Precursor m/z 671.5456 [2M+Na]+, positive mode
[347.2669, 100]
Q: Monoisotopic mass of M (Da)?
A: 324.2777
Q: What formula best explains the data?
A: C19H36N2O2
Q: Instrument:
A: Bruker timsTOF Pro 2
Q: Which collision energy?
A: 40 eV
Q: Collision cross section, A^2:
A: 274.9
